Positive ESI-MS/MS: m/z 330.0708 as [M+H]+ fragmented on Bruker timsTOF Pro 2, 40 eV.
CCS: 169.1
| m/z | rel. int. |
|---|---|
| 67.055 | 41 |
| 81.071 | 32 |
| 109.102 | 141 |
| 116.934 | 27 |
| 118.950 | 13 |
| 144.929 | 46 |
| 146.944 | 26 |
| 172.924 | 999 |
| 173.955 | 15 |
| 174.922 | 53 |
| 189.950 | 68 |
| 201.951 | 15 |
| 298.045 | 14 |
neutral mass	329.0627
precursor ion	C14H21BrNO3+
fragments	189.950 C5H5BrNO2+, 172.924 C5H2BrO2+, 144.929 C4H2BrO+, 109.102 C8H13+, 81.071 C6H9+, 67.055 C5H7+
formula	C14H20BrNO3
rdbe	5
groups	amide, methoxy, furan, aryl bromide
smiles	COCCC1(CNC(=O)c2coc(Br)c2)CCCC1
